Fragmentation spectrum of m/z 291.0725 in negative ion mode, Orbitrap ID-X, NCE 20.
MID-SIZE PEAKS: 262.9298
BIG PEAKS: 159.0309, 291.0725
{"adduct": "[M-H]-", "formula": "C12H12N4O5", "fragments": "159.0309 C7H3N4O-", "neutral_losses": "C5H8O4 (an anhydropentose) to 159.0309", "smiles": "c1(=O)[nH]cnc2c1c(C#N)cn2C1OC(CO)C(O)C1O", "name": "Jaspamycin"}
